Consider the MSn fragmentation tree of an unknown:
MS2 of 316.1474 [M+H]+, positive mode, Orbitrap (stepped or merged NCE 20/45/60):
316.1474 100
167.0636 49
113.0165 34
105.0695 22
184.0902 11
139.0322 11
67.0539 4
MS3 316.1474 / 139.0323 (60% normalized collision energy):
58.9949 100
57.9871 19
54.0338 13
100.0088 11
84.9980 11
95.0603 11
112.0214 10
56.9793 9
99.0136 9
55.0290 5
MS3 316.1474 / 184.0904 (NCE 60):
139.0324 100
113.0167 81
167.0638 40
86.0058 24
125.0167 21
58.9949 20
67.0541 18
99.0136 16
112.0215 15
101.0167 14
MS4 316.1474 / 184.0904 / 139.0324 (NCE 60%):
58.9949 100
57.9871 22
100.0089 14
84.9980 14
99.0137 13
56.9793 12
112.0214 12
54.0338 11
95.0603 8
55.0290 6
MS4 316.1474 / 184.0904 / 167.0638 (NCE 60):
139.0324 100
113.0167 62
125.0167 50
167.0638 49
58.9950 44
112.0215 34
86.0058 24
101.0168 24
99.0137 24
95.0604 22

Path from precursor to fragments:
C17H22N3OS+, minus C11H15NO gives C6H7N2S+
C17H22N3OS+, minus C9H8O gives C8H14N3S+, minus C2H7N gives C6H7N2S+
C17H22N3OS+, minus C9H8O gives C8H14N3S+, minus H3N gives C8H11N2S+
1. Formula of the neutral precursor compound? C17H21N3OS
2. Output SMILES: Cc1cccc(CC(=O)NCC2CCCN2c2nccs2)c1
